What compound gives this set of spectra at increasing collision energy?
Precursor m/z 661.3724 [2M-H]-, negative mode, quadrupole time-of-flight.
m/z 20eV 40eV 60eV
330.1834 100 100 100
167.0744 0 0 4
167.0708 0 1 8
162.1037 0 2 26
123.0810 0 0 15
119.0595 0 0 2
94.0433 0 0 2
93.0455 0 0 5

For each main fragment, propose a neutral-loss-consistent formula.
330.1834 C18H24N3O3-, 162.1037 C9H12N3-, 123.0810 C8H11O-
Based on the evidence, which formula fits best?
C18H25N3O3
What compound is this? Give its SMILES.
C1CCC(CC(=O)O)(CC(=O)N2CCN(c3ccccn3)CC2)C1
